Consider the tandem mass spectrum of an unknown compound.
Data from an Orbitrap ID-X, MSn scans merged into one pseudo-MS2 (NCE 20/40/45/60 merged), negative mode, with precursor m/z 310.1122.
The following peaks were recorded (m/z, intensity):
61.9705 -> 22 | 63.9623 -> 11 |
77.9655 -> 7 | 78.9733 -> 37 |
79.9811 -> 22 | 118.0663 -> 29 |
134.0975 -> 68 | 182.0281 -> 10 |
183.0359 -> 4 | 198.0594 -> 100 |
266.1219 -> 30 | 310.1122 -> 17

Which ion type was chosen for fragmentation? [M-H]-
Which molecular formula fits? C15H21NO4S
SMILES: CC(C)c1ccc(S(=O)(=O)NC2CCC(C(=O)O)C2)cc1
